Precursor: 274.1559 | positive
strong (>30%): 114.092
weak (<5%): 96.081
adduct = [M+H]+
formula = C15H19N3O2
precursor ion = C15H20N3O2+
fragments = 114.092 C6H12NO+
rdbe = 8
smiles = Cc1ccc(-c2noc(CN3CCC(O)CC3)n2)cc1
instrument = Bruker timsTOF Pro 2
collision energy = stepped 20/40/60 eV
